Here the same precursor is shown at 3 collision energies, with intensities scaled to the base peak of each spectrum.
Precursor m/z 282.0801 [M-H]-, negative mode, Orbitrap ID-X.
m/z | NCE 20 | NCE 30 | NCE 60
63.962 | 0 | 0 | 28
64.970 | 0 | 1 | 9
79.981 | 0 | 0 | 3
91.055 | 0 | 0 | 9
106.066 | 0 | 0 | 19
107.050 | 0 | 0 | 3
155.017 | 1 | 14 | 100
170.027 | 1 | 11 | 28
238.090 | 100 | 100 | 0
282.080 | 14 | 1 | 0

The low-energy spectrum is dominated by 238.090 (C12H16NO2S-), the high-energy spectrum by 155.017 (C7H7O2S-).
1. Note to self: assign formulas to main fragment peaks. 238.090 C12H16NO2S-, 170.027 C7H8NO2S-, 155.017 C7H7O2S-, 63.962 O2S-
2. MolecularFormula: C13H17NO4S
3. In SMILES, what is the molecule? Cc1ccc(S(=O)(=O)N2CCCC(C(=O)O)C2)cc1
